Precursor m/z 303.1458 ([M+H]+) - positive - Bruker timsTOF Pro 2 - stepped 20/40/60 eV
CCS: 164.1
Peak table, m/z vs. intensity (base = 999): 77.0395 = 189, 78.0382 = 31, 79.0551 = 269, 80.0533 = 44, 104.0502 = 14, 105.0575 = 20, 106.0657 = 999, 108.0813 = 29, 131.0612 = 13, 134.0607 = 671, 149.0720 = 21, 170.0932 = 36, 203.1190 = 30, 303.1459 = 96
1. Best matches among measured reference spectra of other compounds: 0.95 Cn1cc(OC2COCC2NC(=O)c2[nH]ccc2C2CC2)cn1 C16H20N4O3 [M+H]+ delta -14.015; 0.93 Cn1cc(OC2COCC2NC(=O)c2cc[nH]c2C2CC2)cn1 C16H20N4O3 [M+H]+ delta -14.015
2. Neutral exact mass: 302.1379
3. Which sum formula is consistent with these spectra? C15H18N4O3
4. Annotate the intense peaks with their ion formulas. 170.0932 C7H12N3O2+; 134.0607 C8H8NO+; 106.0657 C7H8N+; 77.0395 C6H5+
5. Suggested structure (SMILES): O=C(NC1COCC1Oc1cn[nH]c1)c1[nH]ccc1C1CC1
